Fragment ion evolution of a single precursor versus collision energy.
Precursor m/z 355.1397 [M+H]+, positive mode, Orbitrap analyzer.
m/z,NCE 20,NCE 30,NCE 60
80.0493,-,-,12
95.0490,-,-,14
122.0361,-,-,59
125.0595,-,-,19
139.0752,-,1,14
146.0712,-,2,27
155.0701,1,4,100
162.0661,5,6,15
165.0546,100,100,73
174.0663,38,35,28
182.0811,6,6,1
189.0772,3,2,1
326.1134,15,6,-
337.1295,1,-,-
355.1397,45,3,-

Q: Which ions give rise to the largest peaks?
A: 326.1134 C17H16N3O4+, 174.0663 C9H8N3O+, 165.0546 C9H9O3+, 162.0661 C8H8N3O+, 146.0712 C8H8N3+, 139.0752 C8H11O2+, 125.0595 C7H9O2+, 122.0361 C7H6O2+
Q: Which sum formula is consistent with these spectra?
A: C18H18N4O4
Q: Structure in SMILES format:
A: COc1cc(OC)cc(C(=O)N2CCc3nc4cc[nH]n4c(=O)c3C2)c1
